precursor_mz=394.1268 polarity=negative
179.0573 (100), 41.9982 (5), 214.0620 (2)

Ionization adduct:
[M-H]-
Formula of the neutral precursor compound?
C18H17N7O4
For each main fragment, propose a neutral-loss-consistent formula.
179.0573 C7H7N4O2-; 41.9982 CNO-
Elucidated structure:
Cn1ccnc1C1(CNC(=O)c2ccc(-n3cc[nH]c3=O)cc2)NC(=O)NC1=O
Which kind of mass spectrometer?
Orbitrap ID-X
CE:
30% (normalized)
